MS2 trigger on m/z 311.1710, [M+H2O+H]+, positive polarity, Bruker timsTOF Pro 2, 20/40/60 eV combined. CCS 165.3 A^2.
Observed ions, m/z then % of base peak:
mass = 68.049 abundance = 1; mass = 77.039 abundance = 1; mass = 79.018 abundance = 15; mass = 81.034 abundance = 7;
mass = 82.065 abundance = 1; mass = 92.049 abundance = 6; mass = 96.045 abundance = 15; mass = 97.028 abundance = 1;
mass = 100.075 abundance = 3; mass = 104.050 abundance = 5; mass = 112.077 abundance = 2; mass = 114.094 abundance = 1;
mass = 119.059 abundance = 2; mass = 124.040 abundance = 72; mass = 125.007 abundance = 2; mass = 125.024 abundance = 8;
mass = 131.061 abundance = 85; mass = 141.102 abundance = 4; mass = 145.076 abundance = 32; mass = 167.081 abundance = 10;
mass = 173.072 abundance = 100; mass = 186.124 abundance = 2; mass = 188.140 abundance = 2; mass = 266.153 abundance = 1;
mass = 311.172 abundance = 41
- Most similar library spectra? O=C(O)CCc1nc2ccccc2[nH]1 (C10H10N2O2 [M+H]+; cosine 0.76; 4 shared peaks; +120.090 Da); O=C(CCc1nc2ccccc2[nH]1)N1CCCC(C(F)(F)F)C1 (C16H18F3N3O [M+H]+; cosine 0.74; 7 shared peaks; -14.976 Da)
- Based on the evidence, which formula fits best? C14H20N4O3
- Parent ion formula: C14H23N4O4+
- Diagnostic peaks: 100.075 = methylene-morpholinium
- Does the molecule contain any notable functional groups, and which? amide; tertiary amine; nitrile; morpholine; furan
- Compound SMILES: CN1CCOC(CN(CC(N)=O)Cc2ccc(C#N)o2)C1
